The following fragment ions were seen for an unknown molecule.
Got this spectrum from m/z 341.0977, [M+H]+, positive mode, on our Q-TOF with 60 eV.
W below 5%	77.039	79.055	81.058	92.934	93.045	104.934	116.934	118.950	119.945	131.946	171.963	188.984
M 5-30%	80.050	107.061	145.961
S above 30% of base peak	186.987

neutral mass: 340.0899
precursor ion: C14H22BrN4O+
fragments: 186.987 C6H8BrN2+; 107.061 C6H7N2+; 80.050 C5H6N+
formula: C14H21BrN4O
rdbe: 6
groups: lactam, tertiary amine, piperidine, pyrazole, aryl bromide
smiles: C1CCN(Cc2c(Br)c(C)nn2C)C2CN(C)C(=O)C12
